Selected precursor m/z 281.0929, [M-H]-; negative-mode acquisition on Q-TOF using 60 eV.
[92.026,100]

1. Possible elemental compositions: C14H16F2N2S (-0.2 ppm), C16H14N2O3 (-0.9 ppm), C13H18ClF3O (+1.2 ppm); 33 CHNOPSFCl formulas within 10 ppm
2. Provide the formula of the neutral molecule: C16H14N2O3
3. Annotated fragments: 92.026 C6H4O-
4. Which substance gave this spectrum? {8-methylimidazo[1,2-a]pyridin-2-yl}methyl 4-hydroxybenzoate
5. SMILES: Cc1cccn2cc(COC(=O)c3ccc(O)cc3)nc12
